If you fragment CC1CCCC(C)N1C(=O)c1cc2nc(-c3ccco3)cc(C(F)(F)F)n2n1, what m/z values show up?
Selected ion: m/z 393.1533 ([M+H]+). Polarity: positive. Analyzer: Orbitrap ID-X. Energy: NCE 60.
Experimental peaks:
S (>30%):
298.0435 / 55.0542
M (5-30%):
280.0335 / 270.0484 / 252.0377 / 224.0431 / 197.0321
W (<5%):
225.0273 / 222.0474 / 204.0368 / 106.0287 / 69.0698
